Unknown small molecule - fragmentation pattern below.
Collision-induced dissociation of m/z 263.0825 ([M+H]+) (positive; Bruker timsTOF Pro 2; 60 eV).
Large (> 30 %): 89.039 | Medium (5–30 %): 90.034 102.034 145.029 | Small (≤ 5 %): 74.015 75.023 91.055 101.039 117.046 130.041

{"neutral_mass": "262.0742", "precursor_ion": "C16H11N2O2+", "fragments": "145.029 C9H5O2+, 117.046 C7H5N2+, 102.034 C7H4N+, 91.055 C7H7+, 90.034 C6H4N+, 89.039 C7H5+", "formula": "C16H10N2O2", "smiles": "N#Cc1cccc(NC(=O)c2cc3ccccc3o2)c1", "name": "N-(3-cyanophenyl)-1-benzofuran-2-carboxamide"}
